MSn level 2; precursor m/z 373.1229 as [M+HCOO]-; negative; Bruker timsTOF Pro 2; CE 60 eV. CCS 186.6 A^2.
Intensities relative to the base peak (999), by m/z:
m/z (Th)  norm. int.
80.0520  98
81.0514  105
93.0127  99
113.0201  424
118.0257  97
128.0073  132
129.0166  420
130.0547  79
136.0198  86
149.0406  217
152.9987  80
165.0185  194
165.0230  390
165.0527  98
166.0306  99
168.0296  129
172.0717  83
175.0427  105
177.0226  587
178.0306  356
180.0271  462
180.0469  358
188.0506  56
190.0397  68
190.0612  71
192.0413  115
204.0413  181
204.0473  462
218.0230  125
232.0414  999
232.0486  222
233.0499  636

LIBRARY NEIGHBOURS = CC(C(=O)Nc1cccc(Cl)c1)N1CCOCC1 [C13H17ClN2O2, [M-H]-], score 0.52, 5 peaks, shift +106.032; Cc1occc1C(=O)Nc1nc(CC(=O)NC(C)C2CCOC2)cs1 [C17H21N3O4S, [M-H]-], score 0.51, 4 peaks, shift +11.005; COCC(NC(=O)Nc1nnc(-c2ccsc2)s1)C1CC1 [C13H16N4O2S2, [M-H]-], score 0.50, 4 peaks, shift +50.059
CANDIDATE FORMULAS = C15H18F2N2O4 (+3.8 ppm), C13H26FO4PS (-8.1 ppm), C14H16N8S (+8.6 ppm); 60 CHNOPSFCl formulas within 10 ppm
FORMULA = C15H18F2N2O4
PRECURSOR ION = C16H19F2N2O6-
FRAGMENTS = 232.0414 C12H7FNO3-; 180.0271 C9H4F2NO-; 129.0166 C6H3F2O-
SMILES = COc1c(F)ccc(F)c1C(=O)N1CCCC(O)(CC(N)=O)C1
